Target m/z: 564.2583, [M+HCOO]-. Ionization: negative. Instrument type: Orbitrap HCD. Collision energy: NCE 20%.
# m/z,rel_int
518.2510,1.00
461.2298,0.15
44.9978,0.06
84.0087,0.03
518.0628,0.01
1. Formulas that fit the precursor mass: C21H47Cl2N5OS2 (+0.4 ppm), C27H33N7O4 (+1.3 ppm), C19H34F5N7O4 (+1.6 ppm), C22H39F2N7OS2 (-4.7 ppm); 103 CHNOPSFCl formulas within 5 ppm
2. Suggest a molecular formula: C27H33N7O4
3. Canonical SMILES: C12CCC(CN(c3nc(-c4ccc(NC(=O)NC)cc4)nc4c3cnn4C3CCC4(CC3)OCCO4)C1)O2
